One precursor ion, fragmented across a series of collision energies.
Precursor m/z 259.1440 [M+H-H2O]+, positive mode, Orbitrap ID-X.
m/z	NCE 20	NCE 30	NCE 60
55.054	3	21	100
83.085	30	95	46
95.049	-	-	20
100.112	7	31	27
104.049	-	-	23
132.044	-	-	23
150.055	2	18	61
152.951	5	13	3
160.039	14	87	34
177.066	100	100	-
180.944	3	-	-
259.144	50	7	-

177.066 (C9H9N2O2+) rules the low-energy spectrum, and 55.054 (C4H7+) rules the high-energy one.
- Fragment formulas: 177.066 C9H9N2O2+; 160.039 C9H6NO2+; 132.044 C8H6NO+; 104.049 C7H6N+; 100.112 C6H14N+; 83.085 C6H11+; 55.054 C4H7+
- Based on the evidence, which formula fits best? C15H20N2O3
- What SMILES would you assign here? CC(C)(O)C(C)(C)NC(=O)Cc1noc2ccccc12
